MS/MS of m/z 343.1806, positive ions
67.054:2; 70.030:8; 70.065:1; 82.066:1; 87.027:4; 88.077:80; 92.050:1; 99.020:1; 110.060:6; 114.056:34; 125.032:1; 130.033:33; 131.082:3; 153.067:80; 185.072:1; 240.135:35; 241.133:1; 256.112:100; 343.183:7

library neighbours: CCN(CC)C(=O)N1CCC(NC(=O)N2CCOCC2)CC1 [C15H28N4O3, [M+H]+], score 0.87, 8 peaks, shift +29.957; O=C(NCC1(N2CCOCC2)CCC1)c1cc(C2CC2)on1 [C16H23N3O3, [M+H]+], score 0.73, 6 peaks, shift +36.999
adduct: [M+H]+
candidate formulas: C23H22N2O (+0.3 ppm), C15H26N4O3S (+2.2 ppm), C17H27ClN2O3 (+6.7 ppm), C12H22N8O4 (-9.0 ppm); 45 CHNOPSFCl formulas within 10 ppm
formula: C15H26N4O3S
neutral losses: C4H9NO (morpholine) to 256.112
groups: urea; thioether; piperidine; morpholine
smiles: O=C(NC1CCN(C(=O)N2CCSCC2)CC1)N1CCOCC1
instrument: Bruker timsTOF Pro 2
collision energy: stepped 20/40/60 eV
ccs: 182.0
